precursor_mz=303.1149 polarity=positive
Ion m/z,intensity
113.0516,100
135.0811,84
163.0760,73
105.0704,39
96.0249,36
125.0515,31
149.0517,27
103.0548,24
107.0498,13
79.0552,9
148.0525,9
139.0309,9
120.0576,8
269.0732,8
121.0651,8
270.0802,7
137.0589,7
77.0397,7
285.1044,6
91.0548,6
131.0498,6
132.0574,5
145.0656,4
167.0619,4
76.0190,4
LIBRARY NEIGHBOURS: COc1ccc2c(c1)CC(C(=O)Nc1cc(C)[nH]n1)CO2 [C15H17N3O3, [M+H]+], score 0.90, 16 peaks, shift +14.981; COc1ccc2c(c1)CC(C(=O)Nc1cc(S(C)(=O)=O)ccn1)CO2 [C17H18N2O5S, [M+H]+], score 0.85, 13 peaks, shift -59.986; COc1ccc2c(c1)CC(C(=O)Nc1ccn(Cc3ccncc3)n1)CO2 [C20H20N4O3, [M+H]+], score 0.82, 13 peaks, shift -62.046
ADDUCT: [M+H]+
NEUTRAL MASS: 302.1067
CANDIDATE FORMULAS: C16H15FN2O3 (+3.2 ppm), C14H12F2N6 (-5.1 ppm), C24H14 (-6.4 ppm), C12H21ClF2O4 (-6.7 ppm); 51 CHNOPSFCl formulas within 10 ppm
FORMULA: C16H15FN2O3
NAME: N-(5-fluoropyridin-2-yl)-6-methoxy-3,4-dihydro-2H-1-benzopyran-3-carboxamide
SMILES: COc1ccc2c(c1)CC(C(=O)Nc1ccc(F)cn1)CO2
INSTRUMENT: Bruker timsTOF Pro 2
COLLISION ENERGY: 40 eV
CCS: 168.3
